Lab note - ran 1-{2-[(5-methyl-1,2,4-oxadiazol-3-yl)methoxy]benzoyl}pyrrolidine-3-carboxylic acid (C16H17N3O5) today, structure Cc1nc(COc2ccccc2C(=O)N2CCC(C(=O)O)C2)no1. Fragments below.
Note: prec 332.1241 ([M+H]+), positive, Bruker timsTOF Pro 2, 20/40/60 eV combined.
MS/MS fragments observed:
Major: m/z 121.029 [C7H5O2+] / 217.062 [C11H9N2O3+]
Moderate: m/z 175.051 [C9H7N2O2+] / 332.125 [C16H18N3O5+]
Minor: m/z 97.040 [C4H5N2O+]
